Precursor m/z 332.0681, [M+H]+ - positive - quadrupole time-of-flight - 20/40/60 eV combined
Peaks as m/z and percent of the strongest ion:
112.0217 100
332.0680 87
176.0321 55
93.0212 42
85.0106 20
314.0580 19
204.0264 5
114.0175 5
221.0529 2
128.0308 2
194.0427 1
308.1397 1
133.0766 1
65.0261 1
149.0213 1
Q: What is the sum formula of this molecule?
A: C13H12F3N3O2S
Q: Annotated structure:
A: O=C(NCCc1cscn1)c1cccc(OCC(F)(F)F)n1
